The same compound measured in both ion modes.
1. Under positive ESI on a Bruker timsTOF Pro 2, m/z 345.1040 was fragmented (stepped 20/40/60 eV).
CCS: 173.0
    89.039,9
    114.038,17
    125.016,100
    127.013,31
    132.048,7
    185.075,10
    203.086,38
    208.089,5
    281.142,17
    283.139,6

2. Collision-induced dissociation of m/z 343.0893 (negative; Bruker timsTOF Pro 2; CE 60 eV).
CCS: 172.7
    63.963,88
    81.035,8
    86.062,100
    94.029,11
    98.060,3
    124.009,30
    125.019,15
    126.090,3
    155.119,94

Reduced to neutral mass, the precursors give 344.0967 from 345.1040 as [M+H]+; 344.0966 from 343.0893 as [M-H]-.
{"formula": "C15H21ClN2O3S", "fragments": "from the [M+H]+ precursor, 203.086 C8H15N2O2S+; 185.075 C8H13N2OS+; 125.016 C7H6Cl+; 114.038 C5H8NS+; 89.039 C7H5+", "smiles": "CCNC(=O)C1CCCN(S(=O)(=O)Cc2ccccc2Cl)C1"}
